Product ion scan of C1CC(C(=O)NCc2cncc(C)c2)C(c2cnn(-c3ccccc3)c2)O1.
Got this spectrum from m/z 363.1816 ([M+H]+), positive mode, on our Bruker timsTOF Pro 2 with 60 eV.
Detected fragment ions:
149.0715 999
106.0655 839
107.0733 833
77.0387 509
79.0544 302
94.0653 162
104.0499 126
183.0921 97
157.0770 90
121.0762 89
92.0495 79
181.0784 70
93.0568 68
182.0838 66
155.0678 53
130.0654 51
CCS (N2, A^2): 185.6
